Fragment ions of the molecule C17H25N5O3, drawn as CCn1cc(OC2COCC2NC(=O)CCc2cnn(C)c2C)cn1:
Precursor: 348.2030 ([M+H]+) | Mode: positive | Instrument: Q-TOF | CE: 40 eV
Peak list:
minor (≤ 5 %) at m/z 97.076 [C5H9N2+],124.099 [C7H12N2+],125.072 [C6H9N2O+].
intermediate (5–30 %) at m/z 113.071 [C5H9N2O+],123.092 [C7H11N2+],151.087 [C8H11N2O+],181.098 [C9H13N2O2+],198.124 [C9H16N3O2+].
dominant (> 30 %) at m/z 109.076 [C6H9N2+].
Collision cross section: 177.8
